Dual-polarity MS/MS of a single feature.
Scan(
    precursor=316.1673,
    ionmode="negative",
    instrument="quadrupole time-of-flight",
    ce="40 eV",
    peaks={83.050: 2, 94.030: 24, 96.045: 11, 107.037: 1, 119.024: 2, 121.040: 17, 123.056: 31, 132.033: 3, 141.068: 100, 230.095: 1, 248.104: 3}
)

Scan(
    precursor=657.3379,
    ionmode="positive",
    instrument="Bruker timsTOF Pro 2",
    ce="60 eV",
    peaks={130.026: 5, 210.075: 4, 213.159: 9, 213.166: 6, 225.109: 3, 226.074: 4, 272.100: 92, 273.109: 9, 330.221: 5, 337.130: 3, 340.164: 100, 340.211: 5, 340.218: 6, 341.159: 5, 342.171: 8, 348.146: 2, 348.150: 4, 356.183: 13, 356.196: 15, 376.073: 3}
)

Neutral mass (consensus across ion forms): 317.1746 from 316.1673 as [M-H]-, 317.1743 from 657.3379 as [2M+Na]+
Q: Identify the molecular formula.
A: C17H23N3O3
Q: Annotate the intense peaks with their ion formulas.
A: from the [2M+Na]+ precursor, 340.164 C17H23N3NaO3+; 130.026 C6H5NNaO+
Q: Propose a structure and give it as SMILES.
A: O=C1CCCC(C(=O)NCc2cccnc2OC2CCCC2)N1
